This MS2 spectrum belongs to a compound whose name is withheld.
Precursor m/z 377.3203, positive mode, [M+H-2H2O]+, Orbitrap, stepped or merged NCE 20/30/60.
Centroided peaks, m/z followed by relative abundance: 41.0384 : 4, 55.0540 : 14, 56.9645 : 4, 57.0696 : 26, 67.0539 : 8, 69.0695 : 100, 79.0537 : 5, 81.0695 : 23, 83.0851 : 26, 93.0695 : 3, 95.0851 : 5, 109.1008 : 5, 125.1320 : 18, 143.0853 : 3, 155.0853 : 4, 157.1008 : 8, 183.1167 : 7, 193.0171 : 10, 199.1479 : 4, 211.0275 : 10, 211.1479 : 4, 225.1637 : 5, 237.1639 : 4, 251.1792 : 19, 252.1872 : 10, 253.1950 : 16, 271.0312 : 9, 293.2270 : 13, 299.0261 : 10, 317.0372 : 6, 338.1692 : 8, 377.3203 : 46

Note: [M+H-2H2O]+ assumed; M = 377.3203 + 35.0139 = 412.3342 Da.
Exam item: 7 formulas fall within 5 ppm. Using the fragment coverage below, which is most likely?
C28H44O2 +0.1 ppm, 85%
C18H42F2N6O2 +1.0 ppm, 71%
C25H45FO3 -2.7 ppm, 64%
Best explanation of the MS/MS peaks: C28H44O2 (+0.1 ppm, RDBE 7).
The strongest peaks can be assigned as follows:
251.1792 C19H23+, loss of C9H18
83.0851 C6H11+, loss of C22H30
81.0695 C6H9+, loss of C22H32
69.0695 C5H9+, loss of C23H32; prenyl cation
57.0696 C4H9+, loss of C24H32; butyl cation
Possible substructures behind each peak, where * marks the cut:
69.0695 *C(C)C(C)C
Best-known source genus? Ophiocordyceps
Pretty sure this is 5,6-Epoxyergosterol, C28H44O2, SMILES CC(C)C(C)C=CC(C)C1CCC2C3=CC4OC45CC(O)CCC5(C)C3CCC21C.
